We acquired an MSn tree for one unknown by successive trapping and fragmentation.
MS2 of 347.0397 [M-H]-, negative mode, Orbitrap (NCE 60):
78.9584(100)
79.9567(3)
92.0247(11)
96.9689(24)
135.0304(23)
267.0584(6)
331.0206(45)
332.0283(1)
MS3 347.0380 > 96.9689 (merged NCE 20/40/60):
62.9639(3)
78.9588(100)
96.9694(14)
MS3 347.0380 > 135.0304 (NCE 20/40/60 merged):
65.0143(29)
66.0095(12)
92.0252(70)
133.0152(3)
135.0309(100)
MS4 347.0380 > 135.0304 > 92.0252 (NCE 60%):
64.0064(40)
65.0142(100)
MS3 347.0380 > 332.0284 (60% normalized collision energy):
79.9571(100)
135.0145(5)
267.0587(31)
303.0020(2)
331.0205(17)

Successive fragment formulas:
C10H12N4O8P- -(C10H10N4O4)-> H2O4P-
C10H12N4O8P- -(HN)-> C10H11N3O8P-
Formula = C10H13N4O8P
Smiles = O=c1nc[nH]c2c1ncn2C1OC(COP(=O)(O)O)C(O)C1O
Name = IMP
Reported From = Homo sapiens, Caenorhabditis elegans and others
